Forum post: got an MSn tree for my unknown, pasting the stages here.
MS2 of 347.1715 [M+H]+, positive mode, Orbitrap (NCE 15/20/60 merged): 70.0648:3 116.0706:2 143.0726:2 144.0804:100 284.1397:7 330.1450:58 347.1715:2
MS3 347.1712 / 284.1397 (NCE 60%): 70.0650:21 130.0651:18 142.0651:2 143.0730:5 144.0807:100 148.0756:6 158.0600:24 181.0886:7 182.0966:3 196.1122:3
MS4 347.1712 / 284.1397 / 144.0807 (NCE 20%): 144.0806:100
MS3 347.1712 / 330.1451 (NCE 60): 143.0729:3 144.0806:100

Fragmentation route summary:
C17H23N4O4+, minus CH5NO2 gives C16H18N3O2+, minus C6H8N2O2 gives C10H10N+
C17H23N4O4+, minus H3N gives C17H20N3O4+
{"formula": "C17H22N4O4", "class": "Carboxylic acids and derivatives / Amino acids, peptides, and analogues", "smiles": "Cc1cccc2c1ccn2CC(=O)NC(CCCNC(N)=O)C(=O)O"}
